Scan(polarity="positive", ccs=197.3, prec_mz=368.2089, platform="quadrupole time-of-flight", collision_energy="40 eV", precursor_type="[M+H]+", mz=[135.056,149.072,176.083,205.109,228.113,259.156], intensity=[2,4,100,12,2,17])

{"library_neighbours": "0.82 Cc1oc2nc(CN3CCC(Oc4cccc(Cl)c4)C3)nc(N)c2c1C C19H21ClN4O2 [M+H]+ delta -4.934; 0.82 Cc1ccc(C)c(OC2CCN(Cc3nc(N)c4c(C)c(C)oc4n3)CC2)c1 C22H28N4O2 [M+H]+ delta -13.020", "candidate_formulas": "C20H25N5O2 (+2.2 ppm), C19H30ClN3O2 (-2.8 ppm), C15H23F2N9 (-7.7 ppm), C18H24F3N5 (+8.8 ppm); 34 CHNOPSFCl formulas within 10 ppm", "formula": "C20H25N5O2", "fragments": "259.156 C14H19N4O+; 205.109 C10H13N4O+; 176.083 C9H10N3O+; 149.072 C8H9N2O+", "smiles": "Cc1cccnc1OC1CCN(Cc2nc(N)c3c(C)c(C)oc3n2)CC1"}
